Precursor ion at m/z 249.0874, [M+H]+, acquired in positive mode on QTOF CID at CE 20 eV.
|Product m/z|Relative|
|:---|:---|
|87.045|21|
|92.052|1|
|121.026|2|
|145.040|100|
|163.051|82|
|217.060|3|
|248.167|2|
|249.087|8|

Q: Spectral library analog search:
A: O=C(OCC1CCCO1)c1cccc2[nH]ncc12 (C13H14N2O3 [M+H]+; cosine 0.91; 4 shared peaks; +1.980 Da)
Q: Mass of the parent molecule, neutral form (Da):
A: 248.0797
Q: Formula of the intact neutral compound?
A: C12H12N2O4
Q: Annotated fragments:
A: 163.051 C8H7N2O2+, 145.040 C8H5N2O+
Q: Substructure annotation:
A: carboxylic acid; methoxy; benzene ring
Q: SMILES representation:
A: COCCc1nc(-c2ccc(C(=O)O)cc2)no1
